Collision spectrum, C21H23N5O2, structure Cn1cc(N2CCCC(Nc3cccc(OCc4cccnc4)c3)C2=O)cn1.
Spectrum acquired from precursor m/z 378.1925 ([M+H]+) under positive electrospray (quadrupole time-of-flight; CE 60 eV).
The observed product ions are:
{"data": [[150.1029, 100], [108.0564, 35], [93.0576, 22], [92.0500, 20], [161.0838, 15], [133.0889, 12], [148.0848, 12], [160.0761, 8], [118.0655, 7], [146.0604, 6], [110.0718, 5], [132.0813, 4], [95.0609, 4], [134.0713, 4], [120.0448, 3], [144.0572, 3], [116.0620, 3], [149.0938, 2]]}
Ion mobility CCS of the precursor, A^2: 184.2
